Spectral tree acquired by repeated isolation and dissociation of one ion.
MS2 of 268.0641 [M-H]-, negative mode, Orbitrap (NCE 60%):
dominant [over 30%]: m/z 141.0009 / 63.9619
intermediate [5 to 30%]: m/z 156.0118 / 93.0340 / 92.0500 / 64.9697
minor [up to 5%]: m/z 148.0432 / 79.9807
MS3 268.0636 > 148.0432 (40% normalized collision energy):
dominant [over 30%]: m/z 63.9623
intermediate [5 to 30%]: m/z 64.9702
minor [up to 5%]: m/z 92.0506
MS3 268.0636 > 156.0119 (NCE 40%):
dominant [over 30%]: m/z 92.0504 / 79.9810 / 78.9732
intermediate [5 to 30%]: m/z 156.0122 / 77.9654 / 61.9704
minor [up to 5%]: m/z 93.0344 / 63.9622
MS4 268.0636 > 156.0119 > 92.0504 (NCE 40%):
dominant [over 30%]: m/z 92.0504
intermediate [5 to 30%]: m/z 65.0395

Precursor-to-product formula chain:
C12H14NO4S- -(C7H4O2)-> C5H10NO2S-
C12H14NO4S- -(C6H8O2)-> C6H6NO2S- -(O2S)-> C6H6N-
- What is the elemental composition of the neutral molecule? C12H15NO4S
- Annotated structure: O=C(O)C1CCN(S(=O)(=O)c2ccccc2)CC1
